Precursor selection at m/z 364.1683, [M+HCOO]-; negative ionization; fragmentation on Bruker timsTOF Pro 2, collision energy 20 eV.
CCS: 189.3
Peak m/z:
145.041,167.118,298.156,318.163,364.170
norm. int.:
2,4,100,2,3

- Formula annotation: C17H22FN3O2
- MS2 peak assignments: 298.156 C17H20N3O2-; 167.118 C9H15N2O-
- Rings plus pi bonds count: 8
- Moieties: nitrile, urea, benzene ring, aryl fluoride
- Resolved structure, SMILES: N#Cc1ccc(F)c(CNC(=O)NCCCC2CCCCO2)c1
- Which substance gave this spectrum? 3-[(5-cyano-2-fluorophenyl)methyl]-1-[3-(oxan-2-yl)propyl]urea
